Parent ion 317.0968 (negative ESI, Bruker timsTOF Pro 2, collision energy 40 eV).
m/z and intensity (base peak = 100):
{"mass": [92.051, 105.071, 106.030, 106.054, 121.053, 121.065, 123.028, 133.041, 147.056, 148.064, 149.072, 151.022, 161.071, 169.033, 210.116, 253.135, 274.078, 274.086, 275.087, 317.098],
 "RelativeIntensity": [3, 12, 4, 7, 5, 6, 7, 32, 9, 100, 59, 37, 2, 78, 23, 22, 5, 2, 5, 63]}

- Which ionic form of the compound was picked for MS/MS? [M-H]-
- Formula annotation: C16H18N2O3S
- Groups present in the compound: amide, aniline nitrogen, sulfonamide, benzene ring
- Structural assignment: CC(=O)Nc1ccc(NS(=O)(=O)c2ccc(C)cc2C)cc1
